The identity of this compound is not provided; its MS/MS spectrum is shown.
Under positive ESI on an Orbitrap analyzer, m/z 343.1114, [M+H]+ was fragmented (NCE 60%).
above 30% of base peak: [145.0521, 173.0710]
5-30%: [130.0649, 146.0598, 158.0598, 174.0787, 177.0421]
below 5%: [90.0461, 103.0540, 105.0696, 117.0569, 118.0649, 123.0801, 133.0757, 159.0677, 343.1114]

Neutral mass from [M+H]+: 343.1114 - 1.0073 = 342.1041 Da.
Formula: C18H18N2O3S, +0.9 ppm, RDBE 11 (one of 44 candidates at 5 ppm).
Identify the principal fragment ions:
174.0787 C10H10N2O+, loss of C8H9O2S
173.0710 C10H9N2O+, loss of C8H10O2S
159.0677 C10H9NO+, loss of C8H10NO2S
158.0598 C10H8NO+, loss of C8H11NO2S
146.0598 C9H8NO+, loss of C9H11NO2S
145.0521 C9H7NO+, loss of C9H12NO2S
130.0649 C9H8N+, loss of C9H11NO3S
103.0540 C8H7+, loss of C10H12N2O3S
The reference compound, Cc1ccc(S(=O)(=O)NCc2cncc(-c3ccco3)c2)cc1C, has the formula C18H18N2O3S.
